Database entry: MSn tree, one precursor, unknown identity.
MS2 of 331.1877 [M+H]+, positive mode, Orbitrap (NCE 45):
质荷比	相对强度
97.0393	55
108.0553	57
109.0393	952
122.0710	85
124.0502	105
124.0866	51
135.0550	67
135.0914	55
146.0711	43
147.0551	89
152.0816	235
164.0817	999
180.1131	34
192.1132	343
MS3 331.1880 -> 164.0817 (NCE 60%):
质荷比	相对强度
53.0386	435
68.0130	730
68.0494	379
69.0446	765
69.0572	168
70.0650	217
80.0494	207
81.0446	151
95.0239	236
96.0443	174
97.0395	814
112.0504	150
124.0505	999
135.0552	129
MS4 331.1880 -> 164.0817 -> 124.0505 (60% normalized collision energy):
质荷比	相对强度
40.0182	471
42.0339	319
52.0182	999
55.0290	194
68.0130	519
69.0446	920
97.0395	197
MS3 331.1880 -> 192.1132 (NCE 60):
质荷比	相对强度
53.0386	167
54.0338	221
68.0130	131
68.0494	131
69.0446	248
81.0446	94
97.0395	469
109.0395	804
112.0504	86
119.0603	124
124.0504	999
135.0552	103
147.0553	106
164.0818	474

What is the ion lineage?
C16H23N6O2+ -(C8H13N3O)-> C8H10N3O+ -(C3H4)-> C5H6N3O+
C16H23N6O2+ -(C6H9N3O)-> C10H14N3O+
- what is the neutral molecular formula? C16H22N6O2
- Compound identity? N~5~-[1-(3-ETHOXY-2-PYRAZINYL)TETRAHYDRO-1H-PYRROL-3-YL]-N~5~,1-DIMETHYL-1H-PYRAZOLE-5-CARBOXAMIDE
- What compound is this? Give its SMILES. CCOc1nccnc1N1CCC(N(C)C(=O)c2ccnn2C)C1
